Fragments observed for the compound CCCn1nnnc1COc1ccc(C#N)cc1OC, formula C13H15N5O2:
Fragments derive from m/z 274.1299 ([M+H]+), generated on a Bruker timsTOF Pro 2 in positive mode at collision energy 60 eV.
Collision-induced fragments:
- 77.0393(3) <C6H5+>
- 85.0517(19) <C2H5N4+>
- 90.0345(2) <C6H4N+>
- 102.0343(9) <C7H4N+>
- 106.0294(4) <C6H4NO+>
- 107.0370(6) <C4H3N4+>
- 117.0214(8)
- 134.0244(3) <C7H4NO2+>
- 135.0323(7)
- 146.0242(100) <C8H4NO2+>
- 148.0390(8) <C8H6NO2+>
